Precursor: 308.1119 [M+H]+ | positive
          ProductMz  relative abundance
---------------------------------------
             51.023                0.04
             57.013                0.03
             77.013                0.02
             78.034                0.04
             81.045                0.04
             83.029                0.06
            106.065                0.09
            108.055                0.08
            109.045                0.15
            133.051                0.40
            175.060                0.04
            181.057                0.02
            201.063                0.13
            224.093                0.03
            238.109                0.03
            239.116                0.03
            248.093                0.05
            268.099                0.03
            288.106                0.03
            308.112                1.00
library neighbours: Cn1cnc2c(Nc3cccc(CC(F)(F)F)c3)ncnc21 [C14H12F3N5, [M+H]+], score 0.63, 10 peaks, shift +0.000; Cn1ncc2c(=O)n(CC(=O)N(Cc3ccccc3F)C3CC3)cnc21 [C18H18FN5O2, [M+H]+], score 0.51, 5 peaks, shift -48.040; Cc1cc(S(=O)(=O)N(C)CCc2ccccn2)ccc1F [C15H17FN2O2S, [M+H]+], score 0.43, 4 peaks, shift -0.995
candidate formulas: C8H20ClF2N5OS (+0.4 ppm), C10H18ClN5O4 (-0.4 ppm), C14H12F3N5 (+0.5 ppm), C9H18FN7S2 (-0.9 ppm), C11H14ClN9 (-4.7 ppm); 16 CHNOPSFCl formulas within 5 ppm
formula: C14H12F3N5
fragments: 288.106 C14H12F2N5+, 248.093 C14H10N5+, 175.060 C8H8F3N+, 133.051 C6H5N4+, 106.065 C7H8N+
smiles: Cn1ncc2c(Nc3cccc(CC(F)(F)F)c3)ncnc21
instrument: Orbitrap ID-X, MSn scans merged into one pseudo-MS2
collision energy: stepped or merged NCE 20/40/60
